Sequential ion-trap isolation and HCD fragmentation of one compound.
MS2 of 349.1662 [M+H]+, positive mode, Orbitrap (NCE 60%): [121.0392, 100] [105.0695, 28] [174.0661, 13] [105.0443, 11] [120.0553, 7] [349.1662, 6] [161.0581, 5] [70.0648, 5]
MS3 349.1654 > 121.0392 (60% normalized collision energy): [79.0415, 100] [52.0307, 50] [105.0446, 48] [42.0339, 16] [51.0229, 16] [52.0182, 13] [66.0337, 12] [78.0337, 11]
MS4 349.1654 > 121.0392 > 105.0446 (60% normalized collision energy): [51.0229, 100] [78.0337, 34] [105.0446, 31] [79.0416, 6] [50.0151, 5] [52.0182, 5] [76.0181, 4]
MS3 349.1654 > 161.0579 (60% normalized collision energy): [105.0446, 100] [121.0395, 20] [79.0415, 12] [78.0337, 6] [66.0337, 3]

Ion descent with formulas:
C20H21N4O2+ -(C14H16N2O)-> C6H5N2O+ -(O)-> C6H5N2+
C20H21N4O2+ -(C12H14NO)-> C8H7N3O+
What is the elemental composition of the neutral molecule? C20H20N4O2
Give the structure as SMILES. Cc1ccccc1CC(=O)N1CCC(c2nc(-c3ccncc3)no2)C1
Which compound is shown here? 2-(2-METHYLPHENYL)-1-{3-[3-(PYRIDIN-4-YL)-1,2,4-OXADIAZOL-5-YL]PYRROLIDIN-1-YL}ETHAN-1-ONE
